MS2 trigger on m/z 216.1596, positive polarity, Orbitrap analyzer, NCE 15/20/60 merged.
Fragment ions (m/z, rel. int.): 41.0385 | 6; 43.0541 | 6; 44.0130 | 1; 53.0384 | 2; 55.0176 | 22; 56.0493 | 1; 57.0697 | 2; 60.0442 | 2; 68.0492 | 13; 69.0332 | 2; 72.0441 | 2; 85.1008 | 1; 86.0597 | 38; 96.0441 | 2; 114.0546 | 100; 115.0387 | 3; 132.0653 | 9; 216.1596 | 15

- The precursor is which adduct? [M+H]+
- what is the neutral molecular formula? C11H21NO3
- SMILES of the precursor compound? NCC(=O)CCC(=O)OCCCCCC
- What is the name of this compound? Hexaminolevulinate
